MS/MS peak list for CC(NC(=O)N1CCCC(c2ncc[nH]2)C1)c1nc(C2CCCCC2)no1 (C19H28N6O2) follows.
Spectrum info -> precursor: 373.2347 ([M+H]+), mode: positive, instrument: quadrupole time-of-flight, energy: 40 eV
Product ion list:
**S (>30%)** 152.1188,178.0981
**M (5-30%)** 123.0921,135.0921
**W (<5%)** 95.0607,149.0715,151.0871,161.0715
Collision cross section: 198.0
